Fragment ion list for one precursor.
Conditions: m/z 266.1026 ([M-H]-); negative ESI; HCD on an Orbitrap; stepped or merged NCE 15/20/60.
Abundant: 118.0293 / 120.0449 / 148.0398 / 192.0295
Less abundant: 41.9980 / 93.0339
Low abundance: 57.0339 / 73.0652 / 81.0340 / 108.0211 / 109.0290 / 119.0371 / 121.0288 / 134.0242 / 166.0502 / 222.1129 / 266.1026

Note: [M-H]- assumed; M = 266.1026 + 1.0073 = 267.1099 Da.
Formula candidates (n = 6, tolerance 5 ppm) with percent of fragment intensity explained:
C7H18N5O4P +0.9 ppm, 51%
C14H18FNOS +2.1 ppm, 59%
C13H17NO5 -3.0 ppm, 99%
Flag: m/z 148.0398 has no C14H18FNOS-derived formula; C13H17NO5 gives C8H6NO2-.
Assigned: C13H17NO5; ppm error -3.0; rings + double bonds 6.
Fragment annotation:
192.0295 C9H6NO4-, loss of C4H10O
166.0502 C8H8NO3-, loss of a Boc group, as isobutene + CO2 (C5H8O2)
148.0398 C8H6NO2-, loss of C5H10O3
120.0449 C7H6NO-, loss of C6H10O4
118.0293 C7H4NO-, loss of C6H12O4
93.0339 C6H5O-, loss of C7H11NO4
57.0339 C3H5O-, loss of C10H11NO4
41.9980 CNO-, loss of C12H16O4; cyanate
Product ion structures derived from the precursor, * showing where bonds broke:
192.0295 *C(=O)NC(C(=O)O)c1ccc(O)cc1
166.0502 *NC(C(=O)O)c1ccc(O)cc1
120.0449 *NC(*)c1ccc(O)cc1
118.0293 *NC(*)c1ccc(O)cc1
Assigned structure CC(C)(C)OC(=O)NC(C(=O)O)c1ccc(O)cc1; molecular formula C13H17NO5.
Configuration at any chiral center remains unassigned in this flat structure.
